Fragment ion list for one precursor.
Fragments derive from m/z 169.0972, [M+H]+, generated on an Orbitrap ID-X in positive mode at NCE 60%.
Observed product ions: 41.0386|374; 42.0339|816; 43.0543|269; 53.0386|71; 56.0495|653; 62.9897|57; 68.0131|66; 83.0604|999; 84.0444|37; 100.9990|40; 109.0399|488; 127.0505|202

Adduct [M+H]+ -> M = 169.0972 - 1.0073 = 168.0899 Da
Of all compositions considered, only C8H12N2O2 agrees within 5 ppm (error +0.3 ppm, RDBE 4).
Fragment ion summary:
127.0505 C5H7N2O2+, loss of propene (C3H6)
109.0399 C5H5N2O+, loss of C3H8O
83.0604 C4H7N2+, loss of C4H6O2
43.0543 C3H7+, loss of C5H6N2O2
41.0386 C3H5+, loss of C5H8N2O2
Here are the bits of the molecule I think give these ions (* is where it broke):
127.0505 *n1ncc(C(=O)O)c1C
109.0399 *C(=O)c1cnn(*)c1C
83.0604 *c1cnn(*)c1C
Compound: CC(C)n1ncc(C(=O)O)c1C; Formula: C8H12N2O2
